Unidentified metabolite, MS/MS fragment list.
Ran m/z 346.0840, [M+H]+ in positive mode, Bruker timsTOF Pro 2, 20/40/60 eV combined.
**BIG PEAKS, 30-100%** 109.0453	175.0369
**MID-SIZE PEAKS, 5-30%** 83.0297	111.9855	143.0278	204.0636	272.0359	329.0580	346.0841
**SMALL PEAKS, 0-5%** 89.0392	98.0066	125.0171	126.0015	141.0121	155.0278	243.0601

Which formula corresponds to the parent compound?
C14H14F3N3O2S
SMILES:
CN(Cc1ccccc1OC(F)(F)F)C(=O)c1csc(CN)n1
